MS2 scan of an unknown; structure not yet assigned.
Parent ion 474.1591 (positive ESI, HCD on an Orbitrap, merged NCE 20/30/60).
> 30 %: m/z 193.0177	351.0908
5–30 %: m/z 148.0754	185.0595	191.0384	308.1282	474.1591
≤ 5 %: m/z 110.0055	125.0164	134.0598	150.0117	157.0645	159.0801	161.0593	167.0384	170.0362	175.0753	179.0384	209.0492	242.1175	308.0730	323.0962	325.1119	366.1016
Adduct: [M+H]+
Molecular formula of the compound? C25H23N5O3S
Compound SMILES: c1cccc(C2C(C(=O)Nc3ccc(OC)cc3)=C(C)Nc3nc(-c4cccs4)nn32)c1OC
